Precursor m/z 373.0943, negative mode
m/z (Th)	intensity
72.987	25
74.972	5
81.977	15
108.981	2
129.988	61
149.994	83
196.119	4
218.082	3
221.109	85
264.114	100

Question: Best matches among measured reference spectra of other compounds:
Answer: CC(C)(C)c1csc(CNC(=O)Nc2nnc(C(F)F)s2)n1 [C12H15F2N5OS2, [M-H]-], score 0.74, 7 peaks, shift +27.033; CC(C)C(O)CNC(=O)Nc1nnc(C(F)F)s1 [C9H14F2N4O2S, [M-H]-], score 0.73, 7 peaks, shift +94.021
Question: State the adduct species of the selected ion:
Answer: [M-H]-
Question: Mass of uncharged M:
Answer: 374.1013
Question: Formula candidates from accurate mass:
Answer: C18H16F2N4OS (+0.8 ppm), C9H20Cl2F4N6O (+1.1 ppm), C13H19FN6O2S2 (+5.6 ppm), C13H23ClO10 (+9.6 ppm); 140 CHNOPSFCl formulas within 10 ppm
Question: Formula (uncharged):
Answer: C18H16F2N4OS
Question: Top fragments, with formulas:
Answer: 149.994 C3H2F2N3S-, 129.988 C3HFN3S-
Question: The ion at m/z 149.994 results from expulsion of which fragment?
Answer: C15H13NO
Question: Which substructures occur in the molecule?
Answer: amide; benzene ring; pyridine
Question: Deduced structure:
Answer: Cc1ccc2nc3c(c(C(=O)Nc4nnc(C(F)F)s4)c2c1)CCCC3
Question: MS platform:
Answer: Bruker timsTOF Pro 2
Question: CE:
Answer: 60 eV
Question: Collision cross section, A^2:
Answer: 190.3
